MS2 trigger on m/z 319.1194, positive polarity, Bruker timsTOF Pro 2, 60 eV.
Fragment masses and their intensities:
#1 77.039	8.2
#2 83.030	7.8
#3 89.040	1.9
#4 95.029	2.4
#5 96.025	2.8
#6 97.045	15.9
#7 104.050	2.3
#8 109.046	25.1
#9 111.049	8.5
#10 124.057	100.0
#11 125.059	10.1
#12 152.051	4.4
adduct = [M+H]+
formula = C15H15FN4O3
groups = amide, benzene ring, aryl fluoride
smiles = Cc1cc(F)ccc1NC(=O)C(=O)NCc1nc(C2CC2)no1
